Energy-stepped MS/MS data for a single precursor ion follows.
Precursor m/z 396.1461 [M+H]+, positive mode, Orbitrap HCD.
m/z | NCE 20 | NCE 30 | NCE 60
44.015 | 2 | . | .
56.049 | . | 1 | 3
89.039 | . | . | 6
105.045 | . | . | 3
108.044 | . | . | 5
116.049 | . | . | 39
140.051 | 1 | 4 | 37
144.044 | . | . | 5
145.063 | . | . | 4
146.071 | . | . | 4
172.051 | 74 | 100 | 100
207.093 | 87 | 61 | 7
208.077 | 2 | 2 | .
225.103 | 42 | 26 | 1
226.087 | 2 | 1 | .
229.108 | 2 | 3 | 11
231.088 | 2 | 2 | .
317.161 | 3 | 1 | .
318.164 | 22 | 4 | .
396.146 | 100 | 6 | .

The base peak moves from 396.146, C20H19FN5O3+, at the lowest energy to 172.051, C9H6N3O+, at the highest.
Q: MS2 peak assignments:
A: 229.108 C12H13N4O+; 225.103 C11H14FN2O2+; 207.093 C11H12FN2O+; 172.051 C9H6N3O+; 140.051 C7H7FNO+; 116.049 C8H6N+
Q: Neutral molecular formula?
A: C20H18FN5O3
Q: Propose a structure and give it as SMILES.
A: COc1ccc(C2=NOC(CNC(=O)c3cn[nH]c3-c3ccncc3)C2)cc1F
